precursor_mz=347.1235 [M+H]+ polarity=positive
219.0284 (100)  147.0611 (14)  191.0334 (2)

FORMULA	C18H19FN2O2S
FRAGMENTS	219.0284 C12H8FOS+
GROUPS	amide, benzene ring, piperidine, thiophene, aryl fluoride
SMILES	Cc1cc(C(=O)N2CCC(C(N)=O)CC2)sc1-c1ccc(F)cc1
NAME	1-[5-(4-fluorophenyl)-4-methylthiophene-2-carbonyl]piperidine-4-carboxamide
INSTRUMENT	Bruker timsTOF Pro 2
COLLISION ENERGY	40 eV
CCS	185.2
